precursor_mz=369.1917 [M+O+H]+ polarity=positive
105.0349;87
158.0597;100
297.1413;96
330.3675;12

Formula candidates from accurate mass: C20H24N4O2 (-1.2 ppm), C14H30Cl2N6 (-4.0 ppm), C13H29FN6S2 (+4.5 ppm), C23H28OS (+9.7 ppm); 38 CHNOPSFCl formulas within 10 ppm
Formula: C20H24N4O2
Functional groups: tertiary amine, benzene ring, morpholine, pyrazole
Putative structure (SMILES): Cc1nn(Cc2ncc(-c3ccccc3)o2)c(C)c1C1COCCN1C
MS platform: Bruker timsTOF Pro 2
Collision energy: stepped 20/40 eV
Collision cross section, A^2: 196.4
